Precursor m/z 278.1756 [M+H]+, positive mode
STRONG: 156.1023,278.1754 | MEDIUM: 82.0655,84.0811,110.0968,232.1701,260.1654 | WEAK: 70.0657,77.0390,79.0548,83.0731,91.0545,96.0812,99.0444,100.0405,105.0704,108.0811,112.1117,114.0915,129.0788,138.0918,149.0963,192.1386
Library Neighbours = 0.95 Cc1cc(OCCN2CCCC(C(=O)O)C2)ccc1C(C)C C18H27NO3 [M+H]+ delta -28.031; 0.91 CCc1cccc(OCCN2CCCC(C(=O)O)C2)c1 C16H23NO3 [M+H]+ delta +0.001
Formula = C16H23NO3
Fragments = 232.1701 C15H22NO+; 156.1023 C8H14NO2+; 110.0968 C7H12N+; 84.0811 C5H10N+; 82.0655 C5H8N+
Smiles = Cc1ccc(C)c(OCCN2CCCC(C(=O)O)C2)c1
Name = 1-[2-(2,5-dimethylphenoxy)ethyl]piperidine-3-carboxylic acid
Instrument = Bruker timsTOF Pro 2
Collision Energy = stepped 20/40/60 eV
Ccs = 168.8
